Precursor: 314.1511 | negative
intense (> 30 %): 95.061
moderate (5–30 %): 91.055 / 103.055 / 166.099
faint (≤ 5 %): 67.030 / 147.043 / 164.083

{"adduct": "[M-H]-", "formula": "C17H21N3O3", "smiles": "CCN(C(=O)c1cnn(CC)c1)C(Cc1ccccc1)C(=O)O", "name": "2-[N-ethyl-1-(1-ethyl-1H-pyrazol-4-yl)formamido]-3-phenylpropanoic acid", "instrument": "Bruker timsTOF Pro 2", "collision_energy": "40 eV", "ccs": "245.5"}
